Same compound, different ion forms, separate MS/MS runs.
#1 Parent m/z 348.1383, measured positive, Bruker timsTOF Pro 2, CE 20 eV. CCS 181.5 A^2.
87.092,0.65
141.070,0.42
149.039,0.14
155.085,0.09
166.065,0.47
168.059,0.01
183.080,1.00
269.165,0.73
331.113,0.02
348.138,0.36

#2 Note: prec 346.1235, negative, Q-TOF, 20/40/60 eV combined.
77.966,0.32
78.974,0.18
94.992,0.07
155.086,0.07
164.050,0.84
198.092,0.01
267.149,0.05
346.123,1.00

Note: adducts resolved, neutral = 347.1310 from 348.1383 as [M+H]+, 347.1308 from 346.1235 as [M-H]-.
Question: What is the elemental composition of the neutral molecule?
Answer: C17H21N3O3S
Question: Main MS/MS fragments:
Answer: from the [M-H]- precursor, 267.149 C17H19N2O-; 164.050 C4H10N3O2S-; 94.992 H3N2O2S-; 78.974 HNO2S-; 77.966 NO2S-
Question: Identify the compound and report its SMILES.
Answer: NS(=O)(=O)N1CCN(C(=O)CCc2ccc3ccccc3c2)CC1
Question: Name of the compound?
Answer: 4-[3-(naphthalen-2-yl)propanoyl]piperazine-1-sulfonamide
